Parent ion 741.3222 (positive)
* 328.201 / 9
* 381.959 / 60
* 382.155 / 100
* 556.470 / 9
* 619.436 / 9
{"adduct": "[2M+Na]+", "formula": "C19H25N3O2S", "instrument": "Bruker timsTOF Pro 2", "collision_energy": "40 eV", "ccs": "248.3"}
